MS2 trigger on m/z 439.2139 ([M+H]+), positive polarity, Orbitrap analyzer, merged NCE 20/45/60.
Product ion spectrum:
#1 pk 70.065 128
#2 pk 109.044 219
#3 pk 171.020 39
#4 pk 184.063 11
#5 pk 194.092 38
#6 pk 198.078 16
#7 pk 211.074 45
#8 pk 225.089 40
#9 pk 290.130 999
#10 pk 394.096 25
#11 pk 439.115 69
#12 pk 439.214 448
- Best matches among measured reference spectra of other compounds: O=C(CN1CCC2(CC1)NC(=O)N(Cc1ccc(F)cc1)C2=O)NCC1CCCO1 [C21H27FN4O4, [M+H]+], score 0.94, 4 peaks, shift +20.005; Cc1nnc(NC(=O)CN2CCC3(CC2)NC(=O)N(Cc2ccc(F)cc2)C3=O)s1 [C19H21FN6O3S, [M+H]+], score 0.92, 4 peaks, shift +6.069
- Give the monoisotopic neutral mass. 438.2067
- Formula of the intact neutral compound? C24H27FN4O3
- Annotate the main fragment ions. 290.130 C15H17FN3O2+; 109.044 C7H6F+; 70.065 C4H8N+
- Best-matching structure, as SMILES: O=C(CN1CCC2(CC1)NC(=O)N(Cc1ccc(F)cc1)C2=O)NCCc1ccccc1
